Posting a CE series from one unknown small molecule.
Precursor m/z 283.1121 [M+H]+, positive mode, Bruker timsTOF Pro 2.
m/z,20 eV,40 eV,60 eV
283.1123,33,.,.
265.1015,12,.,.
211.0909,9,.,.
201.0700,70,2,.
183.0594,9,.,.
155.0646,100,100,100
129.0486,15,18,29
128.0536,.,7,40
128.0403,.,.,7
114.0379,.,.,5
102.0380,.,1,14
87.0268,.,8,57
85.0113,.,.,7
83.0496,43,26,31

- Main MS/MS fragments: 265.1015 C13H17N2O2S+; 201.0700 C8H13N2O2S+; 155.0646 C7H11N2S+; 129.0486 C5H9N2S+; 83.0496 C5H7O+
- What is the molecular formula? C13H18N2O3S
- Deduced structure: Cc1nc(NC(=O)C(C)OC(=O)C2CC2C)sc1C
- Name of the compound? 1-[(4,5-dimethyl-1,3-thiazol-2-yl)carbamoyl]ethyl 2-methylcyclopropane-1-carboxylate
